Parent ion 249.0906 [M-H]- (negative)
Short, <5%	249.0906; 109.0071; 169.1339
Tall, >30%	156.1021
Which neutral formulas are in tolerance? C10H19FN2S2 (+2.0 ppm), C9H18N2O4S (-3.4 ppm), C10H19O5P (+3.5 ppm); 10 CHNOPSFCl formulas within 5 ppm
Predicted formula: C9H18N2O4S
SMILES: CNS(=O)(=O)N1CCC(C(=O)O)(C(C)C)C1
Which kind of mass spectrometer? Orbitrap ID-X
CE: 30% (normalized)
